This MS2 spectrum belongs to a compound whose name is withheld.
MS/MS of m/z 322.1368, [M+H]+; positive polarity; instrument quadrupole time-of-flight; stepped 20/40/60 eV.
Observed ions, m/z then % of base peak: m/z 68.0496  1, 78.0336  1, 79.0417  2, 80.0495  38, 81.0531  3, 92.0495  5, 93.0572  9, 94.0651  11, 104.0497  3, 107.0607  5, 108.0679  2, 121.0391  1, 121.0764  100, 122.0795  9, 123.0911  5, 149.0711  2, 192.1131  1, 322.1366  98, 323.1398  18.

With [M+H]+ as the ion type, we get M = 322.1368 - 1.0073 = 321.1295.
Mass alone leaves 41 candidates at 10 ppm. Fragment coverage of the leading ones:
C9H17F2N9S -0.1 ppm, 90%
C11H15N9O3 -0.8 ppm, 90%
C16H17F2N3O2 +2.0 ppm, 90%
C15H19N3O5 -9.2 ppm, 90%
C11H15F4N7 -9.3 ppm, 90%
The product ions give C16H17F2N3O2 and C11H15N9O3 the same support; formula: C16H17F2N3O2 (+2.0 ppm, RDBE 9).
So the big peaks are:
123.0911 C7H11N2+, loss of C9H7F2NO2
121.0764 C7H9N2+, loss of C9H9F2NO2
107.0607 C6H7N2+, loss of C10H11F2NO2
94.0651 C6H8N+, loss of C10H10F2N2O2
93.0572 C6H7N+, loss of C10H11F2N2O2
92.0495 C6H6N+, loss of C10H12F2N2O2
80.0495 C5H6N+, loss of C11H12F2N2O2
Bond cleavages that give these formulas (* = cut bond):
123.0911 *N(C)Cc1ccncc1
121.0764 *N(C)Cc1ccncc1
107.0607 *N(*)Cc1ccncc1
94.0651 *Cc1ccncc1
The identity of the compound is C(=O)(NCCOc1ccc(F)c(F)c1)N(C)Cc1ccncc1, formula C16H17F2N3O2.
